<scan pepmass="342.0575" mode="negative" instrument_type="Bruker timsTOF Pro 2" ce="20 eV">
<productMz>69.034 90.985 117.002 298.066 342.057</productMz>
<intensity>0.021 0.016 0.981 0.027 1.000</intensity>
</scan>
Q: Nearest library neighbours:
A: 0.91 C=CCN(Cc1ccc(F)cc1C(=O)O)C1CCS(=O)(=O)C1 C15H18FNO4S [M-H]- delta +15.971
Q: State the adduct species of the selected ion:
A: [M-H]-
Q: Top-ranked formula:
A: C15H18ClNO4S
Q: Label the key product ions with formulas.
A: 117.002 C4H5O2S-
Q: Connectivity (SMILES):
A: O=C(O)c1cccc(Cl)c1CN(C1CC1)C1CCS(=O)(=O)C1
Q: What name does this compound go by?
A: 3-chloro-2-{[cyclopropyl(1,1-dioxo-1lambda6-thiolan-3-yl)amino]methyl}benzoic acid
